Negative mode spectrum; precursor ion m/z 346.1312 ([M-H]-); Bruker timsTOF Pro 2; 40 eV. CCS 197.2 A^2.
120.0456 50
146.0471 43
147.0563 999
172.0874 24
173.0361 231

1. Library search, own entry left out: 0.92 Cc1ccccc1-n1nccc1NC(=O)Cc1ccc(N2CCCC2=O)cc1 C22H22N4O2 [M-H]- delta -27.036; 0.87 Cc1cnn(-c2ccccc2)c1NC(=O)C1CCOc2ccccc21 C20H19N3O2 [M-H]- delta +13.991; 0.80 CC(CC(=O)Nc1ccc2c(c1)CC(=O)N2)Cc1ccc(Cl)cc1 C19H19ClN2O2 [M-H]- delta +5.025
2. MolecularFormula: C19H17N5O2
3. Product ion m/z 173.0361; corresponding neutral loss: C10H11N3
4. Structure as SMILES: O=C(Nc1ccc2c(c1)CC(=O)N2)Nc1nn(-c2ccccc2)cc1C
